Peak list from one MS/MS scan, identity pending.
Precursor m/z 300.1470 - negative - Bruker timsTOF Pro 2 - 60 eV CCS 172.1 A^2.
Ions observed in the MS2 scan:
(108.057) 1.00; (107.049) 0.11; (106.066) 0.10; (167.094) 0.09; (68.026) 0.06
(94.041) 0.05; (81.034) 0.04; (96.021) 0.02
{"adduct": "[M-H]-", "precursor_ion": "C15H18N5O2-", "formula": "C15H19N5O2", "rdbe": "9", "smiles": "O=C(NCC1CCC(c2ncn[nH]2)O1)c1[nH]ccc1C1CC1", "name": "3-cyclopropyl-N-{[(2R,5S)-5-(1H-1,2,4-triazol-5-yl)oxolan-2-yl]methyl}-1H-pyrrole-2-carboxamide"}
